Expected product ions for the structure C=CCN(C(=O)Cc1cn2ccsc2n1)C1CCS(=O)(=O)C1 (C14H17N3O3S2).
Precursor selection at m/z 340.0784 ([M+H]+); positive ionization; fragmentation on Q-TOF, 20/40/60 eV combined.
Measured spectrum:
111.002,"15";137.017,"100" C6H5N2S+;165.012,"10" C7H5N2OS+;340.078,"55" C14H18N3O3S2+
Ion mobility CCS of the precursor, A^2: 172.5
